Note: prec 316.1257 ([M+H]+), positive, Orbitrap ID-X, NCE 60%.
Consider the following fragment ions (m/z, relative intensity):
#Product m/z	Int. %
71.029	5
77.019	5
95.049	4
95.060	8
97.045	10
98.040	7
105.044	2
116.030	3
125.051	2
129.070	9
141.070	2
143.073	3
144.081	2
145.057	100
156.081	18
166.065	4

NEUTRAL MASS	315.1183
FRAGMENTS	166.065 C12H8N+; 156.081 C11H10N+; 145.057 C6H7F2N2+; 129.070 C10H9+; 116.030 C5H4F2N+; 98.040 C5H5FN+; 95.060 C5H7N2+
FORMULA	C17H15F2N3O
RDBE	11
SMILES	c1ccc(NC(=O)Cn2nc(C(F)F)cc2C)c2ccccc12
